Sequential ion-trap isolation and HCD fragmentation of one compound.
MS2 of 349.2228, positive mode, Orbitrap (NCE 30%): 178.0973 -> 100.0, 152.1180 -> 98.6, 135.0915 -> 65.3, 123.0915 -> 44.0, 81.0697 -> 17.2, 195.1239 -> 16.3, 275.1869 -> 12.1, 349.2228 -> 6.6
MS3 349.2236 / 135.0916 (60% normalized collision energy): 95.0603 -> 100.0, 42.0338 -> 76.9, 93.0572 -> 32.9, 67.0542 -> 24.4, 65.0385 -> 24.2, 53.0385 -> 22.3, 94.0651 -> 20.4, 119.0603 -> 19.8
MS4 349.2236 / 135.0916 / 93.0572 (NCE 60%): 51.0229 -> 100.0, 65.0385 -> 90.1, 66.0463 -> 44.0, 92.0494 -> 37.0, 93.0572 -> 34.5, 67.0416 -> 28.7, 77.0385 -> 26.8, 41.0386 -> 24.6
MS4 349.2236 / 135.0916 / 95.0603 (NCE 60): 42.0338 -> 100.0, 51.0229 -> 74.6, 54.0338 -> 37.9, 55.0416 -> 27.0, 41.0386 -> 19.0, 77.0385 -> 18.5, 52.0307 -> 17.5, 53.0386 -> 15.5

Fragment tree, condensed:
C18H29N4O3+, minus C10H18N2O3 gives C8H11N2+, minus C2H4N gives C6H7N+
C18H29N4O3+, minus C10H18N2O3 gives C8H11N2+, minus C3H4 gives C5H7N2+
What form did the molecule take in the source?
[M+H]+
Which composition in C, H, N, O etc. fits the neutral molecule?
C18H28N4O3
Tentative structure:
CCOC(=O)C1CCC(NC(=O)N2CCC(c3cnn(C)c3)C2)CC1
